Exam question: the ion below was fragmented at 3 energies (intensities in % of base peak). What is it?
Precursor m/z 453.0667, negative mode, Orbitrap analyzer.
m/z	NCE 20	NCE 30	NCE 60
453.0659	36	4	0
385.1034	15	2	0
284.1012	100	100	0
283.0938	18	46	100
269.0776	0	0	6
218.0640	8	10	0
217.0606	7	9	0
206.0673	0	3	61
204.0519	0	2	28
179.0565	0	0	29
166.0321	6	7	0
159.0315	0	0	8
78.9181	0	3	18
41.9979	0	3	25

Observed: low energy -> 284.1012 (C13H12N6O2-) base peak; high energy -> 283.0938 (C13H11N6O2-) base peak.
{"adduct": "[M-H]-", "fragments": "284.1012 C13H12N6O2-, 283.0938 C13H11N6O2-, 206.0673 C8H8N5O2-, 204.0519 C8H6N5O2-, 179.0565 C7H7N4O2-, 78.9181 Br-, 41.9979 CNO-", "formula": "C20H19BrN6O2", "smiles": "Cn1c(=O)c2c(nc(NCc3cccnc3)n2Cc2cccc(Br)c2)n(C)c1=O", "name": "7-[(3-bromophenyl)methyl]-1,3-dimethyl-8-(3-pyridinylmethylamino)purine-2,6-dione"}
